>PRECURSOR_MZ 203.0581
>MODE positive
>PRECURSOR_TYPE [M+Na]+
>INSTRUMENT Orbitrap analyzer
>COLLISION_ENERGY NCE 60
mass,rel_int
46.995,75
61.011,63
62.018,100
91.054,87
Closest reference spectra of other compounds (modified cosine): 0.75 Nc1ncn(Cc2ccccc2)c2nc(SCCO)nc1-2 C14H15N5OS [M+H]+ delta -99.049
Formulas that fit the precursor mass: C12H8N2 (+0.7 ppm)
Assigned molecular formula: C12H8N2
Compound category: Organoheterocyclic compounds > Phenanthrolines
Please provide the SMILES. c1cnc2c(c1)ccc1cccnc12
Putative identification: 1,10-phenanthroline
